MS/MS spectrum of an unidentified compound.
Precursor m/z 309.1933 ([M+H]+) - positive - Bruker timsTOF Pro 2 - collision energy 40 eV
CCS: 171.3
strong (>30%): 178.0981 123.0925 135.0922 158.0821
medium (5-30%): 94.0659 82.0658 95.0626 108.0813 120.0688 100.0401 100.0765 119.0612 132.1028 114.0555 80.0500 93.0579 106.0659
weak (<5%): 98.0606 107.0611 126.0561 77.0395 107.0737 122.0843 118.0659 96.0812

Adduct [M+H]+ -> M = 309.1933 - 1.0073 = 308.1860 Da
Within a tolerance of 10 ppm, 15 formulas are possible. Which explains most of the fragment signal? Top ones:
C15H24N4O3 +3.8 ppm, 96%
C13H21FN8 -4.2 ppm, 58%
C9H25N8O2P +7.2 ppm, 67%
C20H24N2O -9.2 ppm, 60%
The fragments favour C15H24N4O3 (+3.8 ppm; RDBE 6).
Taking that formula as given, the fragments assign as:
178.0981 C9H12N3O+, loss of C6H13NO2
158.0821 C7H12NO3+, loss of C8H13N3
135.0922 C8H11N2+, loss of C7H14N2O3
123.0925 C7H11N2+, loss of C8H14N2O3
95.0626 C5H7N2+, loss of C10H18N2O3
94.0659 C6H8N+, loss of C9H17N3O3
82.0658 C5H8N+, loss of C10H17N3O3
Fragment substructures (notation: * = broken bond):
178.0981 *C(=O)NCc1c(C2CC2)cnn1C
158.0821 *C(=O)N1CC(OC)CC1CO
135.0922 *Cc1c(C2CC2)cnn1C
123.0925 *c1c(C2CC2)cnn1C
The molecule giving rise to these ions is COC1CC(CO)N(C(=O)NCc2c(C3CC3)cnn2C)C1 (C15H24N4O3).
